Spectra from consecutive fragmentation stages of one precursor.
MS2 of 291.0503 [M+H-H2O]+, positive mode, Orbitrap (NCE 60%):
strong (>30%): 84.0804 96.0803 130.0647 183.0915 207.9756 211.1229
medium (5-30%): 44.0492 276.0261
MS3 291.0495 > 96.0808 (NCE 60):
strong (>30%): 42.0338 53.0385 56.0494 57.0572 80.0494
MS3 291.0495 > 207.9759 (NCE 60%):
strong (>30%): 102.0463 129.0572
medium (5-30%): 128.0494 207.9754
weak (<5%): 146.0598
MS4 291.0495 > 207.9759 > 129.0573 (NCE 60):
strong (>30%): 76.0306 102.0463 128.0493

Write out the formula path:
C14H16BrN2+ -(C8H6BrN)-> C6H10N+
C14H16BrN2+ -(C5H9N)-> C9H7BrN+ -(Br)-> C9H7N+
Which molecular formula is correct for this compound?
C14H17BrN2O
Best-matching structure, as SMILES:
C(O)(c1c[nH]c2ccc(Br)cc12)C1CCCN1C
